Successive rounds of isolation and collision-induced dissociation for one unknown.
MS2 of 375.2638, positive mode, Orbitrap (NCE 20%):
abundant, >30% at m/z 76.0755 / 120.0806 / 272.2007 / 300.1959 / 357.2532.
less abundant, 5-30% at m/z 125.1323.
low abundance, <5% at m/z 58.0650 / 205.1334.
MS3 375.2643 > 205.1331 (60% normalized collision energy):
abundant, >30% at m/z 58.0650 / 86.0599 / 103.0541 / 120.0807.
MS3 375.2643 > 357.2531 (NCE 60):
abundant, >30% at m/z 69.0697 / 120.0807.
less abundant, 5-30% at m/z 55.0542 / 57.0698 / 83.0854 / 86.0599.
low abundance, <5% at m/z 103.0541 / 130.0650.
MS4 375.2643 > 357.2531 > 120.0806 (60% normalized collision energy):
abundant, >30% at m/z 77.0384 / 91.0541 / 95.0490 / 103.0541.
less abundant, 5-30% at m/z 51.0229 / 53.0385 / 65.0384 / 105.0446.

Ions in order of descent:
C22H35N2O3+ -(C10H18O2)-> C12H17N2O+
C22H35N2O3+ -(H2O)-> C22H33N2O2+ -(C14H23NO2)-> C8H10N+
Q: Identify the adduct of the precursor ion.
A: [M+H]+
Q: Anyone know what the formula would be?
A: C22H34N2O3
Q: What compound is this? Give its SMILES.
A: c1ccccc1CC(NC(=O)C1CCC(C(C)C)CC1)C(=O)NC(C)CO
